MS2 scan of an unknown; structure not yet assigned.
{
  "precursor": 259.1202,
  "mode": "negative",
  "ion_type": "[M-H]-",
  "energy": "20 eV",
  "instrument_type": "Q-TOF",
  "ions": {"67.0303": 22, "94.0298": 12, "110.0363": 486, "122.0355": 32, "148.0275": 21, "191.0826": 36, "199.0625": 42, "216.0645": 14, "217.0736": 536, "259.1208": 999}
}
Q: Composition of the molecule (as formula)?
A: C13H16N4O2
Q: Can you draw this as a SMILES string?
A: CC(C)Oc1ncccc1CNC(=O)c1cc[nH]n1
Q: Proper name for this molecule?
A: N-{[2-(propan-2-yloxy)pyridin-3-yl]methyl}-1H-pyrazole-3-carboxamide
